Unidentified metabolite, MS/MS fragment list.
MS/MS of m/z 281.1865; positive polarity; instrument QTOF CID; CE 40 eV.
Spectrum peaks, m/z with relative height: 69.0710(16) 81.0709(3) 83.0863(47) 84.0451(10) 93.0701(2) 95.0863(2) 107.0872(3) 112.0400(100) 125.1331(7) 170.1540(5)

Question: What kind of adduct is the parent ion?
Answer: [M+H]+
Question: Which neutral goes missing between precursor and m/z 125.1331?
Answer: C6H8N2O3
Question: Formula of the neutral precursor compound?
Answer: C15H24N2O3
Question: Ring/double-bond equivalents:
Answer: 5
Question: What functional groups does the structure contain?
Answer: amide; methoxy
Question: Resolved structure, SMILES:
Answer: CC1(C)CC(C)CC(C(=O)NCc2cc(OC)no2)C1
